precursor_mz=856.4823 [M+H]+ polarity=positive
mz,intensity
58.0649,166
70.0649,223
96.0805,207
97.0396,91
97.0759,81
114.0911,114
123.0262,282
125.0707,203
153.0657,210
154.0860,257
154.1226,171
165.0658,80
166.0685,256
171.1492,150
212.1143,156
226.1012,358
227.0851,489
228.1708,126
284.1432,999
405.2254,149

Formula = C36H65N13O9S
Fragments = 227.0851 C10H15N2O2S+; 226.1012 C10H16N3OS+; 166.0685 C9H12NS+; 154.0860 C8H12NO2+; 123.0262 C7H7S+
Groups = amide; urea; guanidine; thioether
Smiles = [N-]=[N+]=NCC(=O)NC(CCCN=C(N)N)C(=O)NCC(=O)NCCCCCC(=O)NCCCOCCOCCOCCCNC(=O)CCCCC1SCC2NC(=O)NC21
Instrument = Orbitrap ID-X, MSn scans merged into one pseudo-MS2
Collision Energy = stepped or merged NCE 20/30/40/60
